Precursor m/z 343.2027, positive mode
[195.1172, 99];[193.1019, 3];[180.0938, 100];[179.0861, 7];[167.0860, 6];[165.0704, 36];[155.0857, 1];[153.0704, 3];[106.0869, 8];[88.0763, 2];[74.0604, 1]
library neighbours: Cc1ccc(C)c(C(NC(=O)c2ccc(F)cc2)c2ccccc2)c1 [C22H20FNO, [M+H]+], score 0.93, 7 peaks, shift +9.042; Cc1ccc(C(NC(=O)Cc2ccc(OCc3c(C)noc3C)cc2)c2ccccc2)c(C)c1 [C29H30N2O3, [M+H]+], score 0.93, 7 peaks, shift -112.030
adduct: [M+H]+
formula: C20H26N2O3
groups: alcohol; methoxy; urea; benzene ring
smiles: COCC(O)CNC(=O)NC(c1cccc(C)c1)c1cccc(C)c1
instrument: Bruker timsTOF Pro 2
collision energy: 40 eV
ccs: 189.7
